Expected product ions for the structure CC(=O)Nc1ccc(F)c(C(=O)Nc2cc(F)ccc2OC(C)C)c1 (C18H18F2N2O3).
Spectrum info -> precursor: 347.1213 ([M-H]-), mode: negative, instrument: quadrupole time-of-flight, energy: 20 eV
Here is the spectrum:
M/Z,I(rel) (%),annotation
110.041,2,C6H5FN-
132.047,3,
152.016,5,C7H3FNO2-
152.052,67,C8H7FNO-
285.069,29,C15H10FN2O3-
304.067,18,C15H10F2N2O3-
347.122,100,C18H17F2N2O3-
CCS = 182.6
